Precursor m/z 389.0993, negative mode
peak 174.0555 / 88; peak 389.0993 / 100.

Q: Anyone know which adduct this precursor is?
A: [M+Cl]-
Q: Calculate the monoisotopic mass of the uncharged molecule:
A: 354.1304
Q: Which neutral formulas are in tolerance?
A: C10H19FN6O7 (-0.1 ppm), C12H22F4O7 (-0.8 ppm), C16H17F3N4O2 (-1.3 ppm); 43 CHNOPSFCl formulas within 5 ppm
Q: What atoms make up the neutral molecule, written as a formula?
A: C16H17F3N4O2
Q: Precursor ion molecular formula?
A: C16H17ClF3N4O2-
Q: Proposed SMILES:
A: O=C(NCc1nccn1CC(F)(F)F)NC1c2ccccc2CC1O
Q: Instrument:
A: Orbitrap ID-X
Q: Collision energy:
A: NCE 20
